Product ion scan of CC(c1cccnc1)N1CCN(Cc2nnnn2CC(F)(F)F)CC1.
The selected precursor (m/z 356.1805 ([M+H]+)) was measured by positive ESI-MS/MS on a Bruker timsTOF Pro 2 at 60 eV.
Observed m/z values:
         m/e    Intensity        label
     147.092            5     C9H11N2+
     106.065          100       C7H8N+
      99.092           10     C5H11N2+
      80.050            3       C5H6N+
      79.054            9        C6H7+
      78.034           21       C5H4N+
      77.039           11        C6H5+
      70.065            8       C4H8N+
Collision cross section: 175.6
